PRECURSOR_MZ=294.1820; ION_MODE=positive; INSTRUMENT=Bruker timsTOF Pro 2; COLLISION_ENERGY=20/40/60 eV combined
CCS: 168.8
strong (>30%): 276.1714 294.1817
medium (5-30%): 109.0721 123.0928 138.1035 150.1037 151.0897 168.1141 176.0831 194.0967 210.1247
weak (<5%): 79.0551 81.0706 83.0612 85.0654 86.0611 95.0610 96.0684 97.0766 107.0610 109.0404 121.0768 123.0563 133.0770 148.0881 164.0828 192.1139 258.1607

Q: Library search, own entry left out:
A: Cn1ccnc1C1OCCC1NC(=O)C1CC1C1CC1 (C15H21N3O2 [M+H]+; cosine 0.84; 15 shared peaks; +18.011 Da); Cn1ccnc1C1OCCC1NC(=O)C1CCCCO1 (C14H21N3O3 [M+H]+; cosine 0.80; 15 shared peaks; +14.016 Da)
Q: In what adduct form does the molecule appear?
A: [M+H]+
Q: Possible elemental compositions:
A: C15H23N3O3 (+2.7 ppm), C13H28NO4P (-3.0 ppm), C14H28ClNO3 (-3.6 ppm), C8H20FN9O2 (+7.9 ppm); 14 CHNOPSFCl formulas within 10 ppm
Q: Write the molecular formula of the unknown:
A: C15H23N3O3
Q: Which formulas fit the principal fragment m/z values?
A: 276.1714 C15H22N3O2+; 210.1247 C10H16N3O2+; 176.0831 C9H10N3O+; 168.1141 C8H14N3O+; 150.1037 C8H12N3+; 138.1035 C7H12N3+; 123.0928 C7H11N2+; 81.0706 C6H9+
Q: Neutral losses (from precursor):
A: H2O (water) to 276.1714
Q: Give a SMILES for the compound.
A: Cn1ccnc1C1OCCC1NC(=O)CC1(O)CCCC1
